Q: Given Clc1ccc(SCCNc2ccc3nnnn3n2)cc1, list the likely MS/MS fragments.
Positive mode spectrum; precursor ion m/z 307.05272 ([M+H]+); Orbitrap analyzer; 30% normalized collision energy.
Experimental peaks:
High [> 30 %]	54.03372	142.97152	171.00284	307.05263
Mid [5–30 %]	108.06799	136.03395	140.04013	156.98716
Low [≤ 5 %]	80.04928	107.06017	120.05546	135.06642	163.07281	223.00908	279.02141
